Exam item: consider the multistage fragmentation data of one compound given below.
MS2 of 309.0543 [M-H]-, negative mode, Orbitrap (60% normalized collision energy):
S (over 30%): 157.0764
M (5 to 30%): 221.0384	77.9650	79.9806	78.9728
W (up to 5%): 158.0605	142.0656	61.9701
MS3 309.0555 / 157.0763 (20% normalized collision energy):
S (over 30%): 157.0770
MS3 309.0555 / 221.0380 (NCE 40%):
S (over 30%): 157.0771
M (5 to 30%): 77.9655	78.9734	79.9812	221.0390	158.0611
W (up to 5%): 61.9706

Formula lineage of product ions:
C13H13N2O5S-, minus C3H4O3 gives C10H9N2O2S-
Provide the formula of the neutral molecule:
C13H14N2O5S
Give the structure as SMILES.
Cc1ccc(S(=O)(=O)NCC(O)C(=O)O)c2cccnc12
